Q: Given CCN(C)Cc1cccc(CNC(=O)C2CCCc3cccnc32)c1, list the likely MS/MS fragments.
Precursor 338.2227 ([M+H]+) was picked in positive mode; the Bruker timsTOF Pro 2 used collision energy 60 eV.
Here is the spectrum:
132.082 100
117.058 51
105.071 32
130.066 28
77.040 16
103.055 12
120.082 10
79.055 8
91.055 8
121.066 7
160.076 6
115.056 3
119.073 3
146.061 2
93.072 2
234.128 2
Ion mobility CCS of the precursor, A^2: 177.3
